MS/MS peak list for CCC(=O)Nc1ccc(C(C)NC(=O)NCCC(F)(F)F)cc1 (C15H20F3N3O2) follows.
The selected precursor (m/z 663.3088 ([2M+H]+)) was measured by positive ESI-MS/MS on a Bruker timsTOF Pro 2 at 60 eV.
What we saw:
Minor (0-5%): 121.064; 94.065 [C6H8N+]; 219.113 [C12H15N2O2+]
Intermediate (5-30%): 150.092 [C9H12NO+]
Dominant (30-100%): 120.081 [C8H10N+]; 176.107 [C11H14NO+]
CCS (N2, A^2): 238.8
